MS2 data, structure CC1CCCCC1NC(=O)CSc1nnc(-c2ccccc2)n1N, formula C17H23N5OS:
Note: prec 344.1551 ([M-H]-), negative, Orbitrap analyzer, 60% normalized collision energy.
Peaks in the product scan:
over 30%: 175.0201 / 158.0590 / 57.9751 / 255.1605 | 5 to 30%: 190.0310 / 159.0667 / 191.0389 / 147.0140 / 176.0280 / 72.9747 / 56.0248 / 184.0790
